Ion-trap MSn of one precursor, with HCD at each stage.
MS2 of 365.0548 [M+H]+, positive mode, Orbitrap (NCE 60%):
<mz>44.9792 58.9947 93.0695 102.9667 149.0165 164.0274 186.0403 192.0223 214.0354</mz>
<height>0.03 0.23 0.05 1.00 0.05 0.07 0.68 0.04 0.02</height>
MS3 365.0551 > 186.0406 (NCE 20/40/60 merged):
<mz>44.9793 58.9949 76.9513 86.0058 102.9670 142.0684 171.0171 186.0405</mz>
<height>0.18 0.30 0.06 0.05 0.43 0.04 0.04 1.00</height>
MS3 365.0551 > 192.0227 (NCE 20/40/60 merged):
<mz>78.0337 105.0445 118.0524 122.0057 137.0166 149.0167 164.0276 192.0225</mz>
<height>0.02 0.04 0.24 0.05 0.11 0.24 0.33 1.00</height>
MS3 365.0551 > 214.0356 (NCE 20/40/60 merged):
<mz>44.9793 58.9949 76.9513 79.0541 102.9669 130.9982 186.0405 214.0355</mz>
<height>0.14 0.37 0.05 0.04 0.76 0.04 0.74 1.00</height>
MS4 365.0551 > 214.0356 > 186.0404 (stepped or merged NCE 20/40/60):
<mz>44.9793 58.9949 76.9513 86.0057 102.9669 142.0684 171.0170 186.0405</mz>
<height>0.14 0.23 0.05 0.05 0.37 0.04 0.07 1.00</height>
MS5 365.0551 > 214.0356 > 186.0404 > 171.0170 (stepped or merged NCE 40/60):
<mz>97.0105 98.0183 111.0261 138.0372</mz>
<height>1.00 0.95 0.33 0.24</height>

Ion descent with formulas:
C15H17N4OS3+ -(C7H5N3OS)-> C8H12NS2+
C15H17N4OS3+ -(C7H11NS2)-> C8H6N3OS+
C15H17N4OS3+ -(C6H5N3S)-> C9H12NOS2+ -(CO)-> C8H12NS2+ -(CH3)-> C7H9NS2+
{"formula": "C15H16N4OS3", "smiles": "CC(C)(C)c1csc(SCC(=O)Nc2cccc3nsnc23)n1"}
